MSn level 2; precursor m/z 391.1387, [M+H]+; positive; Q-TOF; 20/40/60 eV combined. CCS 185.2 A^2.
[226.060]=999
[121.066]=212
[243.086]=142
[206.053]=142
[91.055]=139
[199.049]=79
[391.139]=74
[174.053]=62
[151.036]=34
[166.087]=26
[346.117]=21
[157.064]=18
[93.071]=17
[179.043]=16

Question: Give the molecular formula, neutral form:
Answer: C19H17F3N4O2
Question: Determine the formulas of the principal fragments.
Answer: 243.086 C10H10F3N4+, 226.060 C10H7F3N3+, 174.053 C8H7F3N+
Question: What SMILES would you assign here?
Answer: COc1ccccc1CC(=O)NC(c1cccc(C(F)(F)F)c1)c1nnc[nH]1
